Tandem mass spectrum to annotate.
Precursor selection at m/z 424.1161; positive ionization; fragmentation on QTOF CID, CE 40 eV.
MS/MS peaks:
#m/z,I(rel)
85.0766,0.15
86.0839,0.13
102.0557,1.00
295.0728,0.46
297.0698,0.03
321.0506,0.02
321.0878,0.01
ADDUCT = [M+H]+
FORMULA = C16H20F3N3O5S
SMILES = COC(=O)NC(C)C(=O)N1CCN(S(=O)(=O)c2cccc(C(F)(F)F)c2)CC1
